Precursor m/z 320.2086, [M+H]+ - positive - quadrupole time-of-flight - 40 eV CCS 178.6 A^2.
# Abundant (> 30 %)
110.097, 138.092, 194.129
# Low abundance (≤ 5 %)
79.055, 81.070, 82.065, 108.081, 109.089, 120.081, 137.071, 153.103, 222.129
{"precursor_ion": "C16H26N5O2+", "formula": "C16H25N5O2", "rdbe": "7", "smiles": "Cc1noc(C2CCN(C(C)c3nc(C(C)(C)C)no3)CC2)n1"}
